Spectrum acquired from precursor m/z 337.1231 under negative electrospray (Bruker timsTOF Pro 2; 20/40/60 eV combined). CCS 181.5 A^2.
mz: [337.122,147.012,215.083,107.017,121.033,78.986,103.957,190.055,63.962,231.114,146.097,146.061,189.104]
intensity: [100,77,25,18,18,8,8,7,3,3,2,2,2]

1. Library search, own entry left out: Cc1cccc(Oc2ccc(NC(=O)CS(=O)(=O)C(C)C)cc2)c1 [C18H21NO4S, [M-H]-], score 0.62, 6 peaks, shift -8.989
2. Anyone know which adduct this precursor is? [M-H]-
3. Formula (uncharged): C16H22N2O4S
4. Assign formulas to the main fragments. 215.083 C12H11N2O2-; 147.012 C5H7O3S-; 107.017 C3H7O2S-
5. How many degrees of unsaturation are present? 7
6. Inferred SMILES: C1(c2ccccc2)CC(=O)NCCN1C(=O)CS(=O)(=O)C(C)C
